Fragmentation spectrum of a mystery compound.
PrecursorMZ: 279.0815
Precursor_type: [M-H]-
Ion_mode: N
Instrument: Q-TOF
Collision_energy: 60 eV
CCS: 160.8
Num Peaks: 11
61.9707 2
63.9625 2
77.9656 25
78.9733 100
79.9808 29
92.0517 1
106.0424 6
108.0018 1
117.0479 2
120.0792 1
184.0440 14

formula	C13H16N2O3S
smiles	CCc1ccccc1S(=O)(=O)NCCc1cnoc1
name	2-ethyl-N-[2-(1,2-oxazol-4-yl)ethyl]benzene-1-sulfonamide
